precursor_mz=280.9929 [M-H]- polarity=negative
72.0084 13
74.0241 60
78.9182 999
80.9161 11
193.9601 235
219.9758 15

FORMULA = C11H11BrN2O2
FRAGMENTS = 78.9182 Br-; 74.0241 C2H4NO2-
SMILES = c12ccc(Br)cc1[nH]cc2CC(N)C(=O)O
INSTRUMENT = Orbitrap ID-X
COLLISION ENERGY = NCE 60
